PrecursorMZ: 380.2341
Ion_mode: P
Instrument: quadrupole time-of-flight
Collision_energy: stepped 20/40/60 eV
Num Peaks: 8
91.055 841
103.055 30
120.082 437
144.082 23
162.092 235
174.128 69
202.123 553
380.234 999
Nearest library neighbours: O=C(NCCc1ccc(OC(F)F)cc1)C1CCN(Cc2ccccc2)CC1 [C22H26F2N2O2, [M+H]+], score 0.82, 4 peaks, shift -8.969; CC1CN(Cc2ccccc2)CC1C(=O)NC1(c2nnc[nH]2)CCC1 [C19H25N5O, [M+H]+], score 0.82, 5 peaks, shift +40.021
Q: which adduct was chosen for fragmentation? [M+H]+
Give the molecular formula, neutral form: C23H29N3O2
Output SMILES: CC(=O)Nc1cccc(C(C)NC(=O)C2CCN(Cc3ccccc3)CC2)c1
